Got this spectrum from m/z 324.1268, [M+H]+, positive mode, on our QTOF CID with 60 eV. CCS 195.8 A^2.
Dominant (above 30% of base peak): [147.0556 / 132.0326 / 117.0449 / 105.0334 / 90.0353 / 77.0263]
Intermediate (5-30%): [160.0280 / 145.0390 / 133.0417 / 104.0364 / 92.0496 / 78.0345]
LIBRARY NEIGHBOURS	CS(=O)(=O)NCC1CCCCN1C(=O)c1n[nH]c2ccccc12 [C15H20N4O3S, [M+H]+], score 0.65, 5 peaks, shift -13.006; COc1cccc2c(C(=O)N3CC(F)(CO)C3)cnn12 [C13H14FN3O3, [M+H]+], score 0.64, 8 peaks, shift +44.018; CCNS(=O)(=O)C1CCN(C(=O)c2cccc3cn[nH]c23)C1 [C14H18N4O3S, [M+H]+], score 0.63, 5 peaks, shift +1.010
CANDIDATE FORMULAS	C14H15F2N5O2 (+0.4 ppm), C18H23Cl2N (-3.8 ppm), C13H20ClF2N3O2 (-5.2 ppm), C13H23Cl2N3O2 (+8.6 ppm), C12H23ClN3O3P (+9.2 ppm); 45 CHNOPSFCl formulas within 10 ppm
FORMULA	C14H15F2N5O2
PRECURSOR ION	C14H16F2N5O2+
RDBE	9
GROUPS	amide, methoxy, benzene ring
SMILES	COc1ccc(C(=O)N(CC(F)F)C2CC2)cc1-n1cnnn1
